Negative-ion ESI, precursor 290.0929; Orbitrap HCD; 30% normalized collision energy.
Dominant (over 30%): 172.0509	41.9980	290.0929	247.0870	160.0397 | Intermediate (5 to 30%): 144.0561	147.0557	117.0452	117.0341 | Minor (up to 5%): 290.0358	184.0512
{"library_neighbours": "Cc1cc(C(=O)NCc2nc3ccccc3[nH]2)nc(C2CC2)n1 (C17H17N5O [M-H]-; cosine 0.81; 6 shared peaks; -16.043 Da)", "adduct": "[M-H]-", "formula": "C17H13N3O2", "smiles": "O=C(NCc1nc2ccccc2[nH]1)c1coc2ccccc12"}
